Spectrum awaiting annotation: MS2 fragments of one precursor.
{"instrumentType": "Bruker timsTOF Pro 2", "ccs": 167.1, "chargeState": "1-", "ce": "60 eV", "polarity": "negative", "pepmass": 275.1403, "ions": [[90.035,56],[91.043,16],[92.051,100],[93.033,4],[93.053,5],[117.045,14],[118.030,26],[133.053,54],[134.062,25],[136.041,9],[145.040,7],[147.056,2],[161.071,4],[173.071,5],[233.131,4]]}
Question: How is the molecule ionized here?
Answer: [M-H]-
Question: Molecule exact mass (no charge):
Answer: 276.1474
Question: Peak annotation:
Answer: 133.053 C8H7NO-, 92.051 C6H6N-, 90.035 C6H4N-
Question: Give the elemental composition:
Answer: C15H20N2O3
Question: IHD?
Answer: 7
Question: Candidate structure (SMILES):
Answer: CC(=O)Nc1cccc(C(=O)N2CCOCC2(C)C)c1
